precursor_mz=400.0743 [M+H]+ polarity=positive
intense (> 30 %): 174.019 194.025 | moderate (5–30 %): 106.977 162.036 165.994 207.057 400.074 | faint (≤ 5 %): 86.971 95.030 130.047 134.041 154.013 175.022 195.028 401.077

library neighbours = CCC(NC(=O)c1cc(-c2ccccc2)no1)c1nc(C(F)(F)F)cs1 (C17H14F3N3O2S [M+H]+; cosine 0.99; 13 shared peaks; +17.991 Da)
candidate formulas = C17H13F4N3O2S (+1.4 ppm), C10H17ClF3N3O8 (+3.5 ppm), C12H18ClF4NO7 (-9.4 ppm); 203 CHNOPSFCl formulas within 10 ppm
formula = C17H13F4N3O2S
precursor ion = C17H14F4N3O2S+
smiles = FC(F)(F)c1csc(C(CC)NC(=O)c2cc(-c3cccc(F)c3)no2)n1
instrument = Bruker timsTOF Pro 2
collision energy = 20/40/60 eV combined
ccs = 191.8
